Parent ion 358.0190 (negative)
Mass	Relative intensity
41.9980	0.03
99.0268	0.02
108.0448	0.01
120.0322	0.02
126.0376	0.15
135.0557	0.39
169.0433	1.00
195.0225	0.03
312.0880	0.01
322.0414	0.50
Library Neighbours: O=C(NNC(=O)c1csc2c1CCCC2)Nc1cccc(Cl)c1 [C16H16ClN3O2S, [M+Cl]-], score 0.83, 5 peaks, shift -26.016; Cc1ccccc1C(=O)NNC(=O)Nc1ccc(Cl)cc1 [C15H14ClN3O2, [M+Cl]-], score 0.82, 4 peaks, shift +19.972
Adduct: [M+Cl]-
Formula: C14H14ClN3O2S
Smiles: c1(NC(=O)Nc2sc(C)c(C)c2C(N)=O)ccc(Cl)cc1
Instrument: Orbitrap ID-X
Collision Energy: NCE 15/20/60 merged
